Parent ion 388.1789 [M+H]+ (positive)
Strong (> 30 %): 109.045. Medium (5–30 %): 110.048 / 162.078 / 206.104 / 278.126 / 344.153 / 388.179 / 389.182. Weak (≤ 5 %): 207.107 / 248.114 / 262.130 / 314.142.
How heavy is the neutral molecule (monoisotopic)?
387.1707
Candidate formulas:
C17H27FN3O4P (-1.8 ppm), C19H22FN5O3 (+2.5 ppm), C17H21F4N5O (+8.8 ppm), C11H30ClN9S2 (-9.8 ppm); 82 CHNOPSFCl formulas within 10 ppm
State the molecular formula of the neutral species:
C19H22FN5O3
In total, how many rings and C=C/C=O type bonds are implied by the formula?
11
Enter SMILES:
n1cn(CC(O)COCc2ccccc2F)c2ncnc(N3CCOCC3)c12
MS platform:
Bruker timsTOF Pro 2
Energy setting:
40 eV
CCS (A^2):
188.9
